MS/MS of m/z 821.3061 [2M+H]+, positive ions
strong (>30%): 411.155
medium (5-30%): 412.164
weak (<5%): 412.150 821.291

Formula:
C22H22N2O6
Formula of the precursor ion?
C44H45N4O12+
Instrument:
Bruker timsTOF Pro 2
Energy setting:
20 eV
CCS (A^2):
273.8
